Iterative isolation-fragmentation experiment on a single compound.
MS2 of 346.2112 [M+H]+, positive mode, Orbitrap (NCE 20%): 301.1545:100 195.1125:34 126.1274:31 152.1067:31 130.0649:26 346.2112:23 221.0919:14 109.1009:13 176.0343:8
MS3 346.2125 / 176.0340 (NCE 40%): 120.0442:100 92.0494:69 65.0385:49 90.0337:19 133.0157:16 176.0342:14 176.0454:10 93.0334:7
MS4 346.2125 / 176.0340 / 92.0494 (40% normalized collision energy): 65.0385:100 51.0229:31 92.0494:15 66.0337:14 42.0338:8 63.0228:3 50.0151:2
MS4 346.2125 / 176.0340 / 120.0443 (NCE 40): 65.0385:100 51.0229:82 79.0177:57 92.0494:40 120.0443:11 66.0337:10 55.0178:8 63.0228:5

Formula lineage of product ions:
C19H28N3O3+, minus C10H22N2 gives C9H6NO3+, minus C3O3 gives C6H6N+
C19H28N3O3+, minus C10H22N2 gives C9H6NO3+, minus C2O2 gives C7H6NO+
Anyone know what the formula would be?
C19H27N3O3
SMILES:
N(C)(C)C(=O)c1ccc(OC)c(NC(=O)N2CCCC2C2CCC2)c1
